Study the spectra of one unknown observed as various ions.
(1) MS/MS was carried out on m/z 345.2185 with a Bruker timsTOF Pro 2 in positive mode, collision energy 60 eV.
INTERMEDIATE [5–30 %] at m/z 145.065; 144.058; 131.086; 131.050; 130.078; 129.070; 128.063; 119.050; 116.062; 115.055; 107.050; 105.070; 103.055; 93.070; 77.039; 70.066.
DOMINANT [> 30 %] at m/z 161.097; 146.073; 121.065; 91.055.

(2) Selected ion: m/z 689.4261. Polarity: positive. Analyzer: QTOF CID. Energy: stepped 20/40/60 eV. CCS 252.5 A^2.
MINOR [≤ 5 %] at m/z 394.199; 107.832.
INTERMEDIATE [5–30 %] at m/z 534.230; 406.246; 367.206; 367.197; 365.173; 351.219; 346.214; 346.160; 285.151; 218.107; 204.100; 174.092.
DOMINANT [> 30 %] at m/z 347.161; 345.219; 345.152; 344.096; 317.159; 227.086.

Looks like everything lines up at 344.2112 from 345.2185 as [M+H]+, 344.2094 from 689.4261 as [2M+H]+ neutral.
What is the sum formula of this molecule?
C20H28N2O3
Annotate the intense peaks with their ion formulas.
from the [2M+H]+ precursor, 345.219 C20H29N2O3+; 174.092 C11H12NO+
2D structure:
C=C(C)C1OCCC1CNC(=O)N1CCCC1c1ccccc1OC
